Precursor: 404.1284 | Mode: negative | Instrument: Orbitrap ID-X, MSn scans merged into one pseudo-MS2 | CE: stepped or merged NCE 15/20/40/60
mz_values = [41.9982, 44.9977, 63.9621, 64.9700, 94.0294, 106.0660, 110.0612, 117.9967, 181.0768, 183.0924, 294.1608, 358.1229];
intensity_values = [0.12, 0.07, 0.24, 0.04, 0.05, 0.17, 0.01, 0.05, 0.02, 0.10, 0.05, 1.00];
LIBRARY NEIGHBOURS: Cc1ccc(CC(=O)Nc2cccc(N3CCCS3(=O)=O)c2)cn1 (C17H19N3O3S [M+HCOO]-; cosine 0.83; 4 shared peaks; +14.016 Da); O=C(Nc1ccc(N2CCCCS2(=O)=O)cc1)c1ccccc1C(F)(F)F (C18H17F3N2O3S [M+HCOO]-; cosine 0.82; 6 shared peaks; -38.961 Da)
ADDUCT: [M+HCOO]-
CANDIDATE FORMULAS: C18H21N3O3S (-0.5 ppm), C13H28Cl2N3O2P (+1.6 ppm), C15H28ClF2NS2 (-5.0 ppm); 39 CHNOPSFCl formulas within 5 ppm
FORMULA: C18H21N3O3S
RDBE: 10
SMILES: O=C(NC1CCS(=O)(=O)CC1)c1ccc(N(C)c2ccccc2)nc1
